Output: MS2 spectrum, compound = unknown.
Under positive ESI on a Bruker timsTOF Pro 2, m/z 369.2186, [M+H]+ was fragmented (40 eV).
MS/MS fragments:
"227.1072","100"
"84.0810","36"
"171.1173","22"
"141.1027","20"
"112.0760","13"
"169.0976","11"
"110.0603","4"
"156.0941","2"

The [M+H]+ assignment implies a neutral mass of 369.2186 - 1.0073 = 368.2113 Da.
Filtering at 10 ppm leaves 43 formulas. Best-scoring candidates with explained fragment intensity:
C13H33N6O2PS -2.7 ppm, 90%
C13H30FN6O3P +3.3 ppm, 90%
C22H28N2O3 +3.6 ppm, 100%
C12H26F2N8O3 +4.7 ppm, 99%
C17H29ClN6O +5.9 ppm, 95%
Result: C22H28N2O3 (+3.6 ppm, RDBE 10). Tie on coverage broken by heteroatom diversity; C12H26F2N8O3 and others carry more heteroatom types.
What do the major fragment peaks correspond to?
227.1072 C15H15O2+, loss of C7H14N2O
171.1173 C13H15+, loss of C9H14N2O3
141.1027 C7H13N2O+, loss of C15H16O2
112.0760 C6H10NO+, loss of C16H19NO2
84.0810 C5H10N+, loss of C17H19NO3; tetrahydropyridinium (piperidine type)
Fragments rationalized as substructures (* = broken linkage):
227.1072 *C(=O)c1ccc(-c2ccc(C(C)(C)C)cc2)o1
141.1027 *N1CCCC(C(=O)NC)C1
84.0810 *C1CCCN(*)C1
The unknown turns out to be 1-[5-(4-tert-butylphenyl)furan-2-carbonyl]-N-methylpiperidine-3-carboxamide; its formula is C22H28N2O3 and its SMILES is O=C(c1ccc(-c2ccc(C(C)(C)C)cc2)o1)N1CCCC(C(=O)NC)C1.
